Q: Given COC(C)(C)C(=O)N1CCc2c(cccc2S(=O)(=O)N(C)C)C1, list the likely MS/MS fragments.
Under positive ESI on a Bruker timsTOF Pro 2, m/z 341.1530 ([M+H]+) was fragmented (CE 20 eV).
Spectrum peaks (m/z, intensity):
STRONG: 239.0858 [C11H15N2O2S+]; 309.1276 [C15H21N2O3S+]
MEDIUM: 194.0275 [C9H8NO2S+]; 241.1014 [C11H17N2O2S+]; 281.1328 [C14H21N2O2S+]; 341.1537 [C16H25N2O4S+]
WEAK: 73.0661 [C4H9O+]; 200.1077 [C13H14NO+]
